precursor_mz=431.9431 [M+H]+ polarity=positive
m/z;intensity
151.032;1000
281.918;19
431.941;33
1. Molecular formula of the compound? C14H11ClIN3OS
2. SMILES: Cc1ccnc(NC(=S)NC(=O)c2cc(I)ccc2Cl)c1
3. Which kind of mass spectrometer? Orbitrap ID-X
4. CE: 20% (normalized)
